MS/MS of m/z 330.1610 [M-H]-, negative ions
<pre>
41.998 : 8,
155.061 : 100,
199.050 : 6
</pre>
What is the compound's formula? C21H21N3O
Assigned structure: Cc1ccc(C(C)NC(=O)c2ccc(-c3cccnc3)nc2)c(C)c1
MS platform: Orbitrap ID-X
Energy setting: NCE 45%
